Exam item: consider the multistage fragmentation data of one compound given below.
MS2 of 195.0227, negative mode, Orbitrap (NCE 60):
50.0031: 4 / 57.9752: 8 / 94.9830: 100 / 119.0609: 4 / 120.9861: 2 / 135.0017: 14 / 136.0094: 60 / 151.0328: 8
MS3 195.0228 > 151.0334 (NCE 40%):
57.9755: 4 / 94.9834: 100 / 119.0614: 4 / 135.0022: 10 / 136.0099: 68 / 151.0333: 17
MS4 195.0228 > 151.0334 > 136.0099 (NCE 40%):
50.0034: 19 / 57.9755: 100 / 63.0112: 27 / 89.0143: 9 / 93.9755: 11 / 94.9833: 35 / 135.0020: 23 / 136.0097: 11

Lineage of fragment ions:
C8H7N2O2S- -(CO2)-> C7H7N2S- -(CH3)-> C6H4N2S-
{"adduct": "[M-H]-", "formula": "C8H8N2O2S", "smiles": "C(=O)(O)c1cc2c(C)nn(C)c2s1", "name": "1,3-dimethyl-1H-thieno[2,3-c]pyrazole-5-carboxylic acid"}
